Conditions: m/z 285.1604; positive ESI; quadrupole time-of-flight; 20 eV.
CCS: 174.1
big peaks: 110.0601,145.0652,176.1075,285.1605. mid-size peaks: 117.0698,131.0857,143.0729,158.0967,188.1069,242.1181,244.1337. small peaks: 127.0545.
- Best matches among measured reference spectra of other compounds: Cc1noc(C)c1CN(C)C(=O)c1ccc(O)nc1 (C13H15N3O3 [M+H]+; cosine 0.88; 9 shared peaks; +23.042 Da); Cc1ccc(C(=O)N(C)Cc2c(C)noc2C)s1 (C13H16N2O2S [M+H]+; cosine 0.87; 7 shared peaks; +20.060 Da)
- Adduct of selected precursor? [M+H]+
- Possible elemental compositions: C8H22FN6O2P (+1.9 ppm), C17H20N2O2 (+2.3 ppm), C11H22F2N2O4 (-5.8 ppm), C12H26FO4P (-7.6 ppm), C10H17FN8O (+7.7 ppm); 23 CHNOPSFCl formulas within 10 ppm
- Write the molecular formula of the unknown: C17H20N2O2
- Parent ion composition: C17H21N2O2+
- What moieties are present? amide, benzene ring
- Which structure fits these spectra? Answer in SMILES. Cc1noc(C)c1CN(C)C(=O)C1CC1c1ccccc1
